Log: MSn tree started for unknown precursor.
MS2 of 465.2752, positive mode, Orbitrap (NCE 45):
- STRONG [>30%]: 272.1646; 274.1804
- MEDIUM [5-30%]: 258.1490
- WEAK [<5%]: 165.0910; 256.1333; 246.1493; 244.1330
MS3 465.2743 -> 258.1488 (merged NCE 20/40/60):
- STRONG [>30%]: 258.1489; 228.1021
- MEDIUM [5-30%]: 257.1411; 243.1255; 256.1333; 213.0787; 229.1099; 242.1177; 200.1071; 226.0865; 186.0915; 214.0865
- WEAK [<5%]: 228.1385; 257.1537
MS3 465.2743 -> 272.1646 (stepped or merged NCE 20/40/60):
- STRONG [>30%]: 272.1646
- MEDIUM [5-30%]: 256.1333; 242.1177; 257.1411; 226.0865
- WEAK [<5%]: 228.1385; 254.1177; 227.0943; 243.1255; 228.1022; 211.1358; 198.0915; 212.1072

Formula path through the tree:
C28H37N2O4+ -(C12H17NO2)-> C16H20NO2+
C28H37N2O4+ -(C11H15NO2)-> C17H22NO2+
1. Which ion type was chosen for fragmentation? [M+H]+
2. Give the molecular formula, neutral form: C28H36N2O4
3. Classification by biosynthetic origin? Alkaloids; Tyrosine alkaloids; Isoquinoline alkaloids
4. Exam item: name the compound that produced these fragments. Psychotrine
5. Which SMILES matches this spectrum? CCC1CN2CCc3cc(OC)c(OC)cc3C2CC1CC1=NCCc2cc(O)c(OC)cc21
